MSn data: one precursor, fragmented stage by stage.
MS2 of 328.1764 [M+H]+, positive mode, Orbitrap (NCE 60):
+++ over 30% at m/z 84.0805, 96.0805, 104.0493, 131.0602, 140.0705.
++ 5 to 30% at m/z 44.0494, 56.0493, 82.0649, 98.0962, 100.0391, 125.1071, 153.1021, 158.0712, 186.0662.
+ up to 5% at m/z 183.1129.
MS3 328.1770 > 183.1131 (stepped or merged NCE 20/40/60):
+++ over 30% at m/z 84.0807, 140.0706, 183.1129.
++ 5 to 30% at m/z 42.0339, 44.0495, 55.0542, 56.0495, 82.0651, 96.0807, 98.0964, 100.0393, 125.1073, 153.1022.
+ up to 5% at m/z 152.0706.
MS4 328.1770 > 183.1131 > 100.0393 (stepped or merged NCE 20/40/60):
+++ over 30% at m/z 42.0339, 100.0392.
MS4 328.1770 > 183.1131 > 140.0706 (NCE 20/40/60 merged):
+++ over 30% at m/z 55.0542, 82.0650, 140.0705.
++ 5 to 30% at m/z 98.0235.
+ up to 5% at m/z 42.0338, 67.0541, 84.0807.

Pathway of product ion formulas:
C17H22N5O2+ -(C8H7N3)-> C9H15N2O2+ -(C2H5N)-> C7H10NO2+
1. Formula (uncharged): C17H21N5O2
2. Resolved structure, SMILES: CNC(=O)C1CCCCN1C(=O)Cn1cnc(-c2ccccc2)n1
